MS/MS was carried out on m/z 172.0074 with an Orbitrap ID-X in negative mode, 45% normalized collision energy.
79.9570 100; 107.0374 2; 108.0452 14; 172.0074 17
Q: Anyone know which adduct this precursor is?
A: [M-H]-
Q: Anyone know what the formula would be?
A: C6H7NO3S
Q: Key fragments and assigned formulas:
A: 79.9570 O3S-
Q: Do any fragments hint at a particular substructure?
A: 79.9570 = SO3 radical anion
Q: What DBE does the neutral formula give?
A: 4
Q: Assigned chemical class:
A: Benzenesulfonic acids and derivatives
Q: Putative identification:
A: 2-Aminobenzenesulfonic acid
Q: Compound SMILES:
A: Nc1ccccc1S(=O)(=O)O
